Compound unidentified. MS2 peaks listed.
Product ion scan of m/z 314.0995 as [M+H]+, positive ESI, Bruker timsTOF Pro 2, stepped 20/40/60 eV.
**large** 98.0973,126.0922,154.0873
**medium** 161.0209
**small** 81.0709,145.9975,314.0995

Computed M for [M+H]+: 314.0995 - 1.0073 = 313.0922
Formula: C13H19N3O2S2, +1.1 ppm, RDBE 6 (one of 53 candidates at 10 ppm).
Fragment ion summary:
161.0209 C5H9N2S2+, loss of C8H11NO2
154.0873 C8H12NO2+, loss of C5H8N2S2
126.0922 C7H12NO+, loss of C6H8N2OS2
98.0973 C6H12N+, loss of C7H8N2O2S2
The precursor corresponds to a C13H19N3O2S2 species with structure CSc1sc(NC(=O)CN2CCCCCC2=O)nc1C.
